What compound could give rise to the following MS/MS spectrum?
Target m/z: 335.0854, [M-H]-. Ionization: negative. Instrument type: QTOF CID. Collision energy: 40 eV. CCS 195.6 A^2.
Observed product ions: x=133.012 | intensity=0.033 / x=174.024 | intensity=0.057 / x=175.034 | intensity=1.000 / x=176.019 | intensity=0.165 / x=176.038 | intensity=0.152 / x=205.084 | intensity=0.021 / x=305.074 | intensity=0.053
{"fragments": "175.034 C9H7N2S-", "formula": "C19H16N2O2S", "smiles": "O=C(Nc1nc(-c2ccccc2)cs1)C1OCCc2ccccc21"}
